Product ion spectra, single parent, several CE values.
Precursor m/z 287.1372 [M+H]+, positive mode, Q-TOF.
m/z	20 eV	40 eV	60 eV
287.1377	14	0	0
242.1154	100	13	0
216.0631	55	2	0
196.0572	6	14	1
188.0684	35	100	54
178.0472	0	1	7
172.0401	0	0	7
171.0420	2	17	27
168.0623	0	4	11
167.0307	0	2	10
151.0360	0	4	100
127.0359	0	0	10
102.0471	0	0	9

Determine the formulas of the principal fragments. 242.1154 C13H15F3N+; 216.0631 C10H9F3NO+; 196.0572 C10H8F2NO+; 188.0684 C9H9F3N+; 171.0420 C9H6F3+; 168.0623 C9H8F2N+. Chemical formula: C14H17F3N2O. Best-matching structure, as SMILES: C=C(C)CNC(C)(C(N)=O)c1cccc(C(F)(F)F)c1.
